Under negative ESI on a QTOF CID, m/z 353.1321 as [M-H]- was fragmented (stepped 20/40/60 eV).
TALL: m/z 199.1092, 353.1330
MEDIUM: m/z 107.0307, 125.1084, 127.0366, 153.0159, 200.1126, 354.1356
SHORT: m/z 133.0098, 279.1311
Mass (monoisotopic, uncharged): 354.1391
Determine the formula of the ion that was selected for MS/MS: C17H19F2N2O4-
What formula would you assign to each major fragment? 279.1311 C15H17F2N2O-; 199.1092 C9H15N2O3-; 153.0159 C8H3F2O-; 127.0366 C7H5F2-; 125.1084 C7H13N2-; 107.0307 C7H4F-
State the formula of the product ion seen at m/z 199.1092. C9H15N2O3-
Loss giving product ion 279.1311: C2H2O3
What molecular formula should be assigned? C17H20F2N2O4
Q: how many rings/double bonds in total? 8
Identify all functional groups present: carboxylic acid; amide; tertiary amine; benzene ring; piperazine; aryl fluoride
Proposed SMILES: O=C(Cc1cc(F)ccc1F)N1CCN(C2(C(=O)O)CCOC2)CC1
